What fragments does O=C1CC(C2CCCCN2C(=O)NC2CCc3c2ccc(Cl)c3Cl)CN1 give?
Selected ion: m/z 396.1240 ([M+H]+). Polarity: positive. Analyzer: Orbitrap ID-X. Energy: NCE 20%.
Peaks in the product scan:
195.1128 100 C10H15N2O2+
212.1394 90 C10H18N3O2+
169.1336 85 C9H17N2O+
184.9920 26 C9H7Cl2+
112.0757 3 C6H10NO+
150.0912 3 C9H12NO+
